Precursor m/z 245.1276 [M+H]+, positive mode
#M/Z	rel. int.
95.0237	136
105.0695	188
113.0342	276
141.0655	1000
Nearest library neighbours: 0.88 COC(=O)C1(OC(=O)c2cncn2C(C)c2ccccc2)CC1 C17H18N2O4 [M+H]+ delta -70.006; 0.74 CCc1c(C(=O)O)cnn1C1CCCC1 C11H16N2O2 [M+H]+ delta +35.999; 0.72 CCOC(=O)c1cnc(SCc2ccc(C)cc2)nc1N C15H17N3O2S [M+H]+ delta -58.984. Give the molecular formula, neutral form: C14H16N2O2. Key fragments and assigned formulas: 141.0655 C6H9N2O2+, 113.0342 C4H5N2O2+, 105.0695 C8H9+, 95.0237 C4H3N2O+. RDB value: 8. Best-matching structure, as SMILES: CCOC(=O)c1cncn1C(C)c1ccccc1. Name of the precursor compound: Etomidate. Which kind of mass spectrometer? Orbitrap ID-X. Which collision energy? 20% (normalized).
